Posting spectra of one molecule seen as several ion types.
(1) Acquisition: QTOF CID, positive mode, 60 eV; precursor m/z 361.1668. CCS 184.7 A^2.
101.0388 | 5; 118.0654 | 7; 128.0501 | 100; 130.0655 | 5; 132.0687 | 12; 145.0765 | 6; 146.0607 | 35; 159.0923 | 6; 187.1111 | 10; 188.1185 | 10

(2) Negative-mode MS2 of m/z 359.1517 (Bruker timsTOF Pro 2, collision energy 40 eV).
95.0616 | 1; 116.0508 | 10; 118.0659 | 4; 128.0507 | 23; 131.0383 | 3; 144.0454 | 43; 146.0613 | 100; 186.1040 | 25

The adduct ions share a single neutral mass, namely 360.1595 from 361.1668 as [M+H]+, 360.1590 from 359.1517 as [M-H]-.
What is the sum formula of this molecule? C21H20N4O2. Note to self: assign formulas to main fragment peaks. from the [M+H]+ precursor, 188.1185 C11H14N3+; 146.0607 C9H8NO+; 132.0687 C8H8N2+; 128.0501 C9H6N+; 118.0654 C8H8N+. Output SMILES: Cc1cc(C)n(-c2cccc(NC(=O)C3CC(=O)Nc4ccccc43)c2)n1.
